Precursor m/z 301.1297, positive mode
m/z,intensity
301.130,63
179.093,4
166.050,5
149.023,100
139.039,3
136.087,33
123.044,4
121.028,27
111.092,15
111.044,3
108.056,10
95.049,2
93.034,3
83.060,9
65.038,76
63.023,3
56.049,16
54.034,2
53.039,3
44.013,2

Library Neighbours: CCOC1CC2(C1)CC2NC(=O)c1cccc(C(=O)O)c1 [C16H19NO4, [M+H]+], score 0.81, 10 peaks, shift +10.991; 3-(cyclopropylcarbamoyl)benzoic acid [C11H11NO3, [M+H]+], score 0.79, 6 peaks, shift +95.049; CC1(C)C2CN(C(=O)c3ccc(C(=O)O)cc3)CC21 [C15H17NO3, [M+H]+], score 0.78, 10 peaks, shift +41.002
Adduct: [M+H]+
Candidate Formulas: C15H16N4O3 (+0.6 ppm), C8H22ClN6O2P (-2.0 ppm), C13H21N2O4P (-4.9 ppm); 18 CHNOPSFCl formulas within 5 ppm
Formula: C15H16N4O3
Fragments: 149.023 C8H5O3+; 136.087 C7H10N3+; 121.028 C7H5O2+; 111.092 C6H11N2+; 65.038 C5H5+
Smiles: CCn1cc(C=NNC(=O)c2ccc3c(c2)OCO3)c(C)n1
Instrument: Orbitrap ID-X, MSn scans merged into one pseudo-MS2
Collision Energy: stepped or merged NCE 20/30/40/60
